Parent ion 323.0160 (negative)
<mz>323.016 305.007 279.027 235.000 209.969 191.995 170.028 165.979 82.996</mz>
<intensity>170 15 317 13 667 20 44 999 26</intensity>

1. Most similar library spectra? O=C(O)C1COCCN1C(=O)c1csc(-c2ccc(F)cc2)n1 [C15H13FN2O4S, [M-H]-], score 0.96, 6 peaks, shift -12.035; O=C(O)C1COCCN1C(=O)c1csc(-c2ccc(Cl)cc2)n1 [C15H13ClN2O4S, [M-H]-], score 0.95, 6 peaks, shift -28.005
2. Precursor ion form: [M-H]-
3. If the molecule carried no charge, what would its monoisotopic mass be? 324.0238
4. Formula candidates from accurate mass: C9H8F3N4O4P (-0.8 ppm), C14H5FN6OS (+1.0 ppm), C13H12N2O4S2 (-1.8 ppm), C9H18Cl2O6S (+9.8 ppm); 105 CHNOPSFCl formulas within 10 ppm
5. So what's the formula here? C13H12N2O4S2
6. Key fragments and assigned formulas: 279.027 C12H11N2O2S2-; 165.979 C7H4NS2-
7. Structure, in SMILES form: O=C(O)C1COCCN1C(=O)c1csc(-c2cccs2)n1
8. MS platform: Bruker timsTOF Pro 2
9. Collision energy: 20/40/60 eV combined
10. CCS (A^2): 242.3
